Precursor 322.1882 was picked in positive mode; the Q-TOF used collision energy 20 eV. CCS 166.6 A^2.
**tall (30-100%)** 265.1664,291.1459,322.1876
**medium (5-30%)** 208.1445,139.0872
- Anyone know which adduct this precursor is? [M+H]+
- Which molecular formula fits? C15H23N5O3
- SMILES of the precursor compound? CNC(=O)NCC(=O)N1CCC(Oc2cccnc2N(C)C)C1
